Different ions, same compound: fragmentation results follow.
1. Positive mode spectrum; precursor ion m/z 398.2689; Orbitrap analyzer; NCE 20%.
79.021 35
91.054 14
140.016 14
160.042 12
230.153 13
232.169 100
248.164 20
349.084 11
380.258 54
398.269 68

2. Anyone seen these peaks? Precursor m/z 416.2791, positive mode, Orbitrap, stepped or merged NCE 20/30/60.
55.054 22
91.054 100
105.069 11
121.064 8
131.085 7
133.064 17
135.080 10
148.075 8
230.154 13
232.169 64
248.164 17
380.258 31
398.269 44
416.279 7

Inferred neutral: 415.2722 from 398.2689 as [M+H-H2O]+; 415.2718 from 416.2791 as [M+H]+
FORMULA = C25H37NO4
FRAGMENTS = from the [M+H]+ precursor, 398.269 C25H36NO3+; 380.258 C25H34NO2+; 232.169 C15H22NO+; 91.054 C7H7+; 55.054 C4H7+
CLASS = Benzene and substituted derivatives / Benzyl alcohols
SMILES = c1cccc(CCCCOCCCCCCNCC(O)c2ccc(O)c(CO)c2)c1
NAME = salmeterol
